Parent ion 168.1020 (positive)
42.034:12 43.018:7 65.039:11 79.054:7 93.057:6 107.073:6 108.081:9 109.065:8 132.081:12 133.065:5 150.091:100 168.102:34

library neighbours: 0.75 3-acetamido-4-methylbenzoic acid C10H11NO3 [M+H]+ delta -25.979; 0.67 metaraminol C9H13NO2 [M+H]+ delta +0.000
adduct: [M+H]+
neutral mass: 167.0946
formula: C9H13NO2
fragments: 150.091 C9H12NO+, 65.039 C5H5+, 42.034 C2H4N+
class: Organoheterocyclic compounds > Pyridines and derivatives > Hydropyridines
smiles: CC(=O)C1=C(C)NC(C)CC1=O
instrument: Orbitrap ID-X, MSn scans merged into one pseudo-MS2
collision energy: NCE 20/30/40/60 merged
